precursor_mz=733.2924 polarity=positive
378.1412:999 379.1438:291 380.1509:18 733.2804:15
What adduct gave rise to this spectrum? [2M+Na]+
Neutral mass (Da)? 355.1508
Which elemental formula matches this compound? C17H20F3N3O2
Instrument: Bruker timsTOF Pro 2
Collision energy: 20 eV
Collision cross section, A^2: 280.6
